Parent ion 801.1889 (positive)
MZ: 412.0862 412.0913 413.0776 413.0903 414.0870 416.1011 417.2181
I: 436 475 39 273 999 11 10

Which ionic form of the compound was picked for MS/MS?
[2M+Na]+
Exact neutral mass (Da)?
389.0990
So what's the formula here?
C20H24BrNO2
Which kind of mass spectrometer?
Bruker timsTOF Pro 2
Energy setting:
20 eV
CCS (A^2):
254.8
